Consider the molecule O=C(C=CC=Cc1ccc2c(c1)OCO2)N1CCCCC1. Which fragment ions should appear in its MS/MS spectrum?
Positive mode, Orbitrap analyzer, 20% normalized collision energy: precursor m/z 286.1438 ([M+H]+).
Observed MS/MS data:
| m/z | rel. int. |
|---|---|
| 286.1445 | 73 |
| 201.0550 | 100 |
| 173.0600 | 3 |
| 135.0443 | 12 |
| 112.0758 | 6 |
| 86.0965 | 3 |
| 84.0808 | 4 |
